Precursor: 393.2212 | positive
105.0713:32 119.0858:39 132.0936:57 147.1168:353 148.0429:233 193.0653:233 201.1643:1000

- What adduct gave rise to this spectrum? [M+H]+
- Elemental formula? C21H32N2O3S
- Formula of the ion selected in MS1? C21H33N2O3S+
- Best-matching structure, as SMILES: CC(C)(C)c1ccc(C2(NC(=O)CN3CCS(=O)(=O)CC3)CCCC2)cc1
- MS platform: Bruker timsTOF Pro 2
- CE: 20/40/60 eV combined
- Collision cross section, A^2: 205.3
